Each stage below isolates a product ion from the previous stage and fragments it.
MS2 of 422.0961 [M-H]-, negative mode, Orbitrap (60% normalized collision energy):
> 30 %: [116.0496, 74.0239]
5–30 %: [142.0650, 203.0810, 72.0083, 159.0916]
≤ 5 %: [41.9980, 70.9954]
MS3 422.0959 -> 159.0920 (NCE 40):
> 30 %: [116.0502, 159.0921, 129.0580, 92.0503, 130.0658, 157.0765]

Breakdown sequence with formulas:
C22H17FN3O3S- -(C12H6FNO3S)-> C10H11N2-
Q: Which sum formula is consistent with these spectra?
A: C22H18FN3O3S
Q: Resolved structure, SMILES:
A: O=C(Cc1csc(-c2ccc(F)cc2)n1)NC(Cc1c[nH]c2ccccc12)C(=O)O
